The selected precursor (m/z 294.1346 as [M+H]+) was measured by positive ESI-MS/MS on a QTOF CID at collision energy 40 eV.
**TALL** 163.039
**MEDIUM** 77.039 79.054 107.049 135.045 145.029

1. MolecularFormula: C15H19NO5
2. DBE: 7
3. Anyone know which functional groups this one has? carboxylic acid, amide, alcohol, benzene ring
4. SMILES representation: Cc1c(C(=O)O)cccc1C(=O)NCC1(CO)CCOC1
